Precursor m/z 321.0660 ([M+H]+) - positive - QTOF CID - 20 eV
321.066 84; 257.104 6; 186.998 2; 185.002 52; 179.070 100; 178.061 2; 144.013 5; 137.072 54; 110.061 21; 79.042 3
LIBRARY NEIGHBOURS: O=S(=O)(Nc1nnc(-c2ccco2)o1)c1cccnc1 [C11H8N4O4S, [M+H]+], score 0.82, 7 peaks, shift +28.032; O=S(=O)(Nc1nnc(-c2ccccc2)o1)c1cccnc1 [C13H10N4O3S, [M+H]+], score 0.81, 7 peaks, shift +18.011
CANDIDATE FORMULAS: C13H12N4O4S (+2.5 ppm), C11H17N2O5PS (-2.7 ppm), C12H17ClN2O4S (-3.2 ppm), C20H13ClO2 (-5.3 ppm), C12H15Cl2FN4O (-6.2 ppm); 87 CHNOPSFCl formulas within 10 ppm
FORMULA: C13H12N4O4S
PRECURSOR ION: C13H13N4O4S+
SMILES: Cc1cc(-c2nnc(NS(=O)(=O)c3cccnc3)o2)c(C)o1
